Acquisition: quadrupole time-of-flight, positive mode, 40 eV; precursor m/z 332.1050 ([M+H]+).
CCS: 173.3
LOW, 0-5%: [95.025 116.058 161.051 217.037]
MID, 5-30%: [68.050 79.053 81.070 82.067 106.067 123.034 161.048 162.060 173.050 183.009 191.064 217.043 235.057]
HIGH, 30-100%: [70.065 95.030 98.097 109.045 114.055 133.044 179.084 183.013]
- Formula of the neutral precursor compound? C16H14FN3O4
- Deduced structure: O=C(O)C1CCCN1C(=O)c1ccc(=O)n(-c2ccc(F)cc2)n1
